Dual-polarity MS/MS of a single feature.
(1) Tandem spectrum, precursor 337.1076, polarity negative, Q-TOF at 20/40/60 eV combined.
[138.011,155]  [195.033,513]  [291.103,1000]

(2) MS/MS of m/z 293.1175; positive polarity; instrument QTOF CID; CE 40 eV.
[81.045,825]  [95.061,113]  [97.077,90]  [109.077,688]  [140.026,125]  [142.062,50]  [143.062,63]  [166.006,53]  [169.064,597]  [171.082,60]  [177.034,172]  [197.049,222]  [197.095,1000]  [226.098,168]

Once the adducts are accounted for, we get 292.1094 from 337.1076 as [M+HCOO]-, 292.1102 from 293.1175 as [M+H]+.
Formula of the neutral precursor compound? C14H17ClN4O. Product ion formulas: from the [M+HCOO]- precursor, 291.103 C14H16ClN4O-, 195.033 C9H8ClN2O-, 138.011 C7H5ClN-. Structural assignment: CCn1nccc1CNc1cc(C(=O)NC)ccc1Cl.
